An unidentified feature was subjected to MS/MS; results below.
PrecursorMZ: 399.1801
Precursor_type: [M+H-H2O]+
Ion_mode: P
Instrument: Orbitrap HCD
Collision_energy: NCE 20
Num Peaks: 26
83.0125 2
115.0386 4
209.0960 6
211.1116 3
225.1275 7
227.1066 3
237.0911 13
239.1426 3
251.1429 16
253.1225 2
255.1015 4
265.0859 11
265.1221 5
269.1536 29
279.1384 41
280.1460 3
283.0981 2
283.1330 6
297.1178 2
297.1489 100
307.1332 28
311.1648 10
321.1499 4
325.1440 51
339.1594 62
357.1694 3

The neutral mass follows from [M+H-H2O]+ as 399.1801 + 17.0033 = 416.1834 Da.
With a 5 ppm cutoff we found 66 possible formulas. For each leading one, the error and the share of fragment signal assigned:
C23H28O7 -0.3 ppm, 97%
C14H30FN4O7P -0.5 ppm, 97%
C13H26F2N6O7 +0.7 ppm, 99%
C15H30ClFN4O6 -1.0 ppm, 95%
Fragment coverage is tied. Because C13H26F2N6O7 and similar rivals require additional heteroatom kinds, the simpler C23H28O7 is chosen (-0.3 ppm; RDBE 10).
Interpretation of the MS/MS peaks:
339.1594 C21H23O4+, loss of acetic acid (C2H4O2)
325.1440 C20H21O4+, loss of C3H6O2 (methyl acetate or propionic acid)
297.1489 C19H21O3+, loss of C4H6O3
279.1384 C19H19O2+, loss of C4H8O4
269.1536 C18H21O2+, loss of C5H6O4
Fragment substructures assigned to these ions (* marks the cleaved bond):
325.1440 *C(=O)C1(C)C(=O)C=CC2(C)c3c(O)cc(C(C)C)cc3C(O)C(*)C12
297.1489 *C1C(O)c2cc(C(C)C)cc(O)c2C2(C)C=CC(=O)C(*)(C)C12
Which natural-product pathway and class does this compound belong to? Terpenoids; Diterpenoids
Occurrence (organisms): Leonurus sibiricus, Chaiturus marrubiastrum
Verdict: COC(=O)C1(C)C(=O)C=CC2(C)c3c(O)cc(C(C)C)cc3C(O)C(OC(C)=O)C12 (formula C23H28O7).
